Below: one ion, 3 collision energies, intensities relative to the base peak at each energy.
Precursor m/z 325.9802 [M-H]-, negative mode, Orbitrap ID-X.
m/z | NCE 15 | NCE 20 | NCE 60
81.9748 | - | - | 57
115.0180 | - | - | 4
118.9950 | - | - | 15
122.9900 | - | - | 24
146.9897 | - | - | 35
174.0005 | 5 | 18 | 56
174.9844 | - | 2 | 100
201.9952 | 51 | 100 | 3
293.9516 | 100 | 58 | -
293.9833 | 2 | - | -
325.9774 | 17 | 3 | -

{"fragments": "174.0005 C9H4NOS-; 146.9897 C8H3OS-; 118.9950 C7H3S-", "formula": "C12H9NO6S2", "smiles": "COC(=O)C1=C(O)c2sc(-c3ccco3)cc2S(=O)(=O)N1"}
